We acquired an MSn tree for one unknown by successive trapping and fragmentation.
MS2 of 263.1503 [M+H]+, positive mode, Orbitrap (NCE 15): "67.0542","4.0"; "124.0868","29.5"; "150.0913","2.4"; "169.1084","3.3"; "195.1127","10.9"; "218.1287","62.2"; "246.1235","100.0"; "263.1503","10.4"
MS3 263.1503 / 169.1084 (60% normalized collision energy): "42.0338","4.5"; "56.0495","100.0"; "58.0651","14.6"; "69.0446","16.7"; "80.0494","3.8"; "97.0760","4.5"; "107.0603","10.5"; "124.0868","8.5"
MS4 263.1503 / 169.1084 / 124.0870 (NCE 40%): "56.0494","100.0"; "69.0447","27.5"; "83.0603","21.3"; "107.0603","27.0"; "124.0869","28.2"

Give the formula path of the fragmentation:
C13H19N4O2+, minus C6H6O gives C7H13N4O+, minus CH3NO gives C6H10N3+
Q: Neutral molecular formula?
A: C13H18N4O2
Q: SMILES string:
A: CC(Cn1cccn1)(NC(=O)C1CC=CC1)C(N)=O
